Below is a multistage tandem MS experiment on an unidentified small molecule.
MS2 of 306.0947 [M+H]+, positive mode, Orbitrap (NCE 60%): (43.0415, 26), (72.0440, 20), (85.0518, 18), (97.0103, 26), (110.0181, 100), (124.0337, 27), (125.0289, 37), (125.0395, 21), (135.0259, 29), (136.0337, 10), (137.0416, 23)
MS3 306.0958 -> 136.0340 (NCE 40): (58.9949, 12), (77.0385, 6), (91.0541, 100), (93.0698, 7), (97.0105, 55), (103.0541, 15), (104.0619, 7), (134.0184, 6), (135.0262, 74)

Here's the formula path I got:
C16H17FNO2S+ -(C8H9FNO2)-> C8H8S+
FORMULA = C16H16FNO2S
SMILES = O=C(COc1ccc(F)cc1)N1CCC(c2ccsc2)C1
